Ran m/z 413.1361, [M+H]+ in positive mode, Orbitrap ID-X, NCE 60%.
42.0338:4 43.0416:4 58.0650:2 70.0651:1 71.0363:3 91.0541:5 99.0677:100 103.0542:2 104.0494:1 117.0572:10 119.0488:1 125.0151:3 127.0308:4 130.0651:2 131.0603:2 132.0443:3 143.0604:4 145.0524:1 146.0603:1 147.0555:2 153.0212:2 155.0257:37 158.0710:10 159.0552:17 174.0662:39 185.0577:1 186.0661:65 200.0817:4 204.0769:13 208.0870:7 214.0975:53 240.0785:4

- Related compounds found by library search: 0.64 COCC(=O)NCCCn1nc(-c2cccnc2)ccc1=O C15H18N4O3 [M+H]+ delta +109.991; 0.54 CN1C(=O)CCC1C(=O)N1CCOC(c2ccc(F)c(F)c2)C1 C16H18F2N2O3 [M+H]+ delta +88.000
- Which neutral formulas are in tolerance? C14H18ClFN10O2 (+0.4 ppm), C9H21ClF4N10S (-1.9 ppm), C21H21ClN4O3 (-3.4 ppm), C13H23Cl2FN8O2 (-4.1 ppm); 100 CHNOPSFCl formulas within 5 ppm
- Suggest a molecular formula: C21H21ClN4O3
- Ion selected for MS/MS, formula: C21H22ClN4O3+
- Can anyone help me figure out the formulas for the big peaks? 214.0975 C12H12N3O+, 186.0661 C10H8N3O+, 99.0677 C5H9NO+
- Which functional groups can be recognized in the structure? amide; benzene ring; pyridine; aryl chloride
- Assigned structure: C(CCNC(=O)COc1ccc(Cl)c(C)c1)n1nc(-c2ccncc2)ccc1=O
